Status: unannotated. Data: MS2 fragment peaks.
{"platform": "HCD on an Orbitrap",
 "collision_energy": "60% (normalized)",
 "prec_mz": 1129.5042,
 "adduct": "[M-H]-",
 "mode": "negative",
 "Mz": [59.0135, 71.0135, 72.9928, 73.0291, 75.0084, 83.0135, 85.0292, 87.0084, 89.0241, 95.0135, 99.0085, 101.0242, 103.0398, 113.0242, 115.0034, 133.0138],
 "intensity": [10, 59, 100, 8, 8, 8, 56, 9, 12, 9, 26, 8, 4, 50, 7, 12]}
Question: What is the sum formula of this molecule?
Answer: C54H82O25
Question: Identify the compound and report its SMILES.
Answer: CC1OC(OC2C(OC3C(OC4C(OC5CCC6(C)C(CCC7(C)C6CC=C6C8CC(C)(C(=O)O)CCC8(C)CCC67C)C5(C)C)OC(C(=O)O)C(O)C4O)OC(C(=O)O)C(O)C3O)OC(C(=O)O)C(O)C2O)C(O)C(O)C1O
